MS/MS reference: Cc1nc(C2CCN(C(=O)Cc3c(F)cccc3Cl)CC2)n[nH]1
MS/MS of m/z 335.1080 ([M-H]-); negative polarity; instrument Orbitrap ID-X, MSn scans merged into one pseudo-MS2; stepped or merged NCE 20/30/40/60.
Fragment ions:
41.0144 / 22, 95.0490 / 31 C4H5N3-, 108.0568 / 228 C5H6N3-, 121.0646 / 60 C6H7N3-, 134.0725 / 41 C7H8N3-, 163.0989 / 165 C8H11N4-, 165.1142 / 1000 C8H13N4-, 168.9859 / 70 C8H3ClFO-, 335.1069 / 38 C16H17ClFN4O-
